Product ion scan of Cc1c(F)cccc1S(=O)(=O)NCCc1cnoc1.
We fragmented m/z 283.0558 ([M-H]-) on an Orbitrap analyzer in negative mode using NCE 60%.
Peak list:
61.970  8; 77.965  25; 78.973  41; 79.981  20; 109.046  11; 124.057  100; 125.041  9; 188.019  24
